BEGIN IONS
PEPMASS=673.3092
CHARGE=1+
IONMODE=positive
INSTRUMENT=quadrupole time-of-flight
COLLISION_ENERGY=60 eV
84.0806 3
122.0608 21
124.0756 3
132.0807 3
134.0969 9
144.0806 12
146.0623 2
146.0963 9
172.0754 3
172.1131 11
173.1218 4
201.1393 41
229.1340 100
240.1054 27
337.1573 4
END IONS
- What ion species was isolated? [2M+H]+
- Formula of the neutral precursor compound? C17H24N2O3S
- Substructures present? lactam; sulfone; aniline nitrogen; benzene ring
- Structure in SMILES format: CC(C)S(=O)(=O)Cc1cccc(NC2CCN(C3CC3)C2=O)c1
- Proposed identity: 1-cyclopropyl-3-({3-[(propane-2-sulfonyl)methyl]phenyl}amino)pyrrolidin-2-one
